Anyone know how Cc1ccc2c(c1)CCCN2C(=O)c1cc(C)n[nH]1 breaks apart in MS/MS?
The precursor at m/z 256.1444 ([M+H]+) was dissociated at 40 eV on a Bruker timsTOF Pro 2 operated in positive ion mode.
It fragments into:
109.0398;100% = C5H5N2O+
120.0811;9% = C8H10N+
146.0970;4% = C10H12N+
147.1033;3% = C10H13N+
148.1126;6% = C10H14N+
